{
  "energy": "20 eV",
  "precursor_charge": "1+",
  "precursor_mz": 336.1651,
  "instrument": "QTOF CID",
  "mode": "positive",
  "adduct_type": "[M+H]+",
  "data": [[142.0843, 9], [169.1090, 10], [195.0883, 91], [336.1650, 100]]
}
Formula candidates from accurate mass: C13H20F3N5O2 (+2.7 ppm), C18H23ClFN3 (+4.1 ppm), C16H19F2N5O (+6.1 ppm), C12H24F3NO6 (+6.7 ppm); 33 CHNOPSFCl formulas within 10 ppm. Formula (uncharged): C13H20F3N5O2. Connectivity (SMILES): CCC(C)(NC(=O)Nc1ccn(CC(=O)N(C)C)n1)C(F)(F)F.
